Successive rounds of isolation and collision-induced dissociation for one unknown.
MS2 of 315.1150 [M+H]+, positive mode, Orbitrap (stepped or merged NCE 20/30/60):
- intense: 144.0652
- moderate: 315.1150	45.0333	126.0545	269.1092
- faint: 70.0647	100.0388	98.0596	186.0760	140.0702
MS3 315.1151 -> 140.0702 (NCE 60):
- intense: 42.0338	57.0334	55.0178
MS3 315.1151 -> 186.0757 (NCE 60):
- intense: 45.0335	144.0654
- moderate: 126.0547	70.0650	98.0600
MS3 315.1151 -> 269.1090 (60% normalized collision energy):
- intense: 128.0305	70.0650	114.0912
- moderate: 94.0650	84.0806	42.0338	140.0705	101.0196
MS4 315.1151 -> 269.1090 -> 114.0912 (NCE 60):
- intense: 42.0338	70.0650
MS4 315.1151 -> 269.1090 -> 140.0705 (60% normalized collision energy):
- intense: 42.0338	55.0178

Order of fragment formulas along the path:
C14H17F2N2O4+ -(C7H7F2NO2)-> C7H10NO2+
C14H17F2N2O4+ -(C6H5F2N)-> C8H12NO4+
C14H17F2N2O4+ -(CH2O2)-> C13H15F2N2O2+ -(C7H3F2NO)-> C6H12NO+
C14H17F2N2O4+ -(CH2O2)-> C13H15F2N2O2+ -(C6H5F2N)-> C7H10NO2+
Formula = C14H16F2N2O4
Smiles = O=C(CC(C(=O)O)N1CCOCC1)Nc1ccc(F)cc1F
